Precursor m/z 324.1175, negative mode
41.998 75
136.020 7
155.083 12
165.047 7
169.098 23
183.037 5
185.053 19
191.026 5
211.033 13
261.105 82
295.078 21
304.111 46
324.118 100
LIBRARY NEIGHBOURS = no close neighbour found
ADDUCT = [M-H]-
CANDIDATE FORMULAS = C10H20F5N3OS (+0.2 ppm), C17H21ClFNO2 (+0.9 ppm), C7H19ClF3N7O2 (+2.1 ppm), C15H17F2N3O3 (+3.0 ppm), C19H20NO2P (+5.0 ppm); 22 CHNOPSFCl formulas within 5 ppm
FORMULA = C15H17F2N3O3
NEUTRAL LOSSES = FH (hydrogen fluoride) to 304.111
SMILES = CCC1(CC)NC(=O)N(CC(=O)Nc2ccc(F)cc2F)C1=O
INSTRUMENT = Orbitrap ID-X
COLLISION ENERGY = NCE 30%
